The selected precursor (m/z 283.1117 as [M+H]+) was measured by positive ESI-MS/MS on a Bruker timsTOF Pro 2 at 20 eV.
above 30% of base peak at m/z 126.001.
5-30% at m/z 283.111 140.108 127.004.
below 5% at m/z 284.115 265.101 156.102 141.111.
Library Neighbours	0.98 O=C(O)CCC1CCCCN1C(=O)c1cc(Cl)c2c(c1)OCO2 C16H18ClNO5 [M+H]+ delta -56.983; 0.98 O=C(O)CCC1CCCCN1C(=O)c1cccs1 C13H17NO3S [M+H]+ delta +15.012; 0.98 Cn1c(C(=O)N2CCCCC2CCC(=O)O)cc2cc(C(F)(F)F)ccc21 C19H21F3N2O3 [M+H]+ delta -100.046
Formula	C13H18N2O3S
Fragments	265.101 C13H17N2O2S+, 140.108 C8H14NO+, 126.001 C5H4NOS+
Neutral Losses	H2O (water) to 265.101
Smiles	Cc1nscc1C(=O)N1CCCCC1CCC(=O)O
